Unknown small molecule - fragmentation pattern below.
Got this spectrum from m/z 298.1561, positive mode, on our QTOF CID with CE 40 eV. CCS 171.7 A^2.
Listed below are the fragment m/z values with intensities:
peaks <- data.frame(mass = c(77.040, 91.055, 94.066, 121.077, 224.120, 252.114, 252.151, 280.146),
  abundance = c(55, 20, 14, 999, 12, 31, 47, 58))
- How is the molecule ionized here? [M+H]+
- Assign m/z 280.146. C17H18N3O+
- Predicted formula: C17H19N3O2
- Structural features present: carboxylic acid, aniline nitrogen, benzene ring, pyrazole
- Canonical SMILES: C1CCc2c(C(=O)O)cccc2N1Cc1cc2n(n1)CCC2
